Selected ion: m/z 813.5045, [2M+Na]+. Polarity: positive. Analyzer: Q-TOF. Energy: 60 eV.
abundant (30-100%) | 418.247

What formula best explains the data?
C24H33N3O2
RDBE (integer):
10
